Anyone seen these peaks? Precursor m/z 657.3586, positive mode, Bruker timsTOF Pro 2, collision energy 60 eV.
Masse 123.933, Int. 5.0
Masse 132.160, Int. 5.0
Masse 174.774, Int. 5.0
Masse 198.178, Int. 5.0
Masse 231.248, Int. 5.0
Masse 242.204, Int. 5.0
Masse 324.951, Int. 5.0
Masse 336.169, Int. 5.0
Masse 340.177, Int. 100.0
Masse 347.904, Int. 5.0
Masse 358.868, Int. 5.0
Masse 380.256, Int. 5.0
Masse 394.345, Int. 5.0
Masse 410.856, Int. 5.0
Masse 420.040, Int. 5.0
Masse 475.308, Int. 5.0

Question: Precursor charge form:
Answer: [2M+Na]+
Question: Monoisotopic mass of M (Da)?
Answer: 317.1852
Question: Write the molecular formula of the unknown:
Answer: C16H23N5O2
